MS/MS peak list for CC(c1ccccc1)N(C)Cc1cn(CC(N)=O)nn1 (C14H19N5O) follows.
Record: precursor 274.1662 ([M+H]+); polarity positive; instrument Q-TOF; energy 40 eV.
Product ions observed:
strong (>30%): 105.0704
medium (5-30%): 77.0390 79.0548 97.0766 103.0548
weak (<5%): 83.0605
Ion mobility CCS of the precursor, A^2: 166.3
